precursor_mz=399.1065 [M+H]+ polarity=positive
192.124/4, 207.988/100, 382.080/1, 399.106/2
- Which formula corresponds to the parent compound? C18H18N6OS2
- What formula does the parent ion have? C18H19N6OS2+
- Annotate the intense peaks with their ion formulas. 207.988 C9H6NOS2+; 192.124 C9H14N5+
- In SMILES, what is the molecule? CCN(CC)c1ncc(C#N)c(NC(=O)CSc2nc3ccccc3s2)n1
- Which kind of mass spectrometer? Orbitrap ID-X
- Collision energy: NCE 15%
